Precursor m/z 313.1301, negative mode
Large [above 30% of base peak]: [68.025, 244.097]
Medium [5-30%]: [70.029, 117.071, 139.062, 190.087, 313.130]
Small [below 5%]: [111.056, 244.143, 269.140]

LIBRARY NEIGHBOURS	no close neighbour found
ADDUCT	[M-H]-
CANDIDATE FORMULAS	C16H26O2S2 (-0.1 ppm), C16H18N4O3 (-1.6 ppm), C15H26Cl2F2 (-1.9 ppm), C13H27FO3S2 (-3.8 ppm); 22 CHNOPSFCl formulas within 5 ppm
FORMULA	C16H18N4O3
PRECURSOR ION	C16H17N4O3-
SMILES	C1(c2ccccc2)CN(C(=O)CCn2ccnn2)CC1C(=O)O
INSTRUMENT	Orbitrap ID-X
COLLISION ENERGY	NCE 20%
